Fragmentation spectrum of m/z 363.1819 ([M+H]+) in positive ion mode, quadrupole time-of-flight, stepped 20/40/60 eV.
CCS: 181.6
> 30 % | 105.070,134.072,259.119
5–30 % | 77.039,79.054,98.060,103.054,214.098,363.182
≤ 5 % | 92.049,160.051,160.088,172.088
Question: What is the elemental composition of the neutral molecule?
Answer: C21H22N4O2
Question: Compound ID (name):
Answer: (2R)-6-oxo-N-[1-(1-phenylethyl)-1H-1,3-benzodiazol-2-yl]piperidine-2-carboxamide
Question: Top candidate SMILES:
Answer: CC(c1ccccc1)n1c(NC(=O)C2CCCC(=O)N2)nc2ccccc21
